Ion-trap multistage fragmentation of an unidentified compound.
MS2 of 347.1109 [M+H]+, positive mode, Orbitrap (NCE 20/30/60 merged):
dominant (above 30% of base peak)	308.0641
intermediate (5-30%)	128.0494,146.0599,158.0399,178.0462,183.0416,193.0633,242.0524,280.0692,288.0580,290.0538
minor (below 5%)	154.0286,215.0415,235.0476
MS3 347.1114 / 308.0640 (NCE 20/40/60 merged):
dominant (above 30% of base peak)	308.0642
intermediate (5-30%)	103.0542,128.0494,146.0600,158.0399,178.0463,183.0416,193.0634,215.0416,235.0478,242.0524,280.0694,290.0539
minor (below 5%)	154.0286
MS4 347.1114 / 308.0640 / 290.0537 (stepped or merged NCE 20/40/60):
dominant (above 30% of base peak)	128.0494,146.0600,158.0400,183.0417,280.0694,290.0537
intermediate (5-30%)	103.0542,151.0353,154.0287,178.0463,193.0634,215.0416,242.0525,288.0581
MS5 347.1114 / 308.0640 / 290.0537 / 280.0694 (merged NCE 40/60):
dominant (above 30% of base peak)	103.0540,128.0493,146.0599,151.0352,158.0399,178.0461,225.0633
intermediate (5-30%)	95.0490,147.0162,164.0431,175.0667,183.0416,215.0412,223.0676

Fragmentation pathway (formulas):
C17H14F3N4O+, minus FH6N gives C17H8F2N3O+, minus H2O gives C17H6F2N3+
1. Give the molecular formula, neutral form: C17H13F3N4O
2. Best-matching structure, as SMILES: C=CCNC(=O)c1cnn2c(C(F)(F)F)cc(-c3ccccc3)nc12
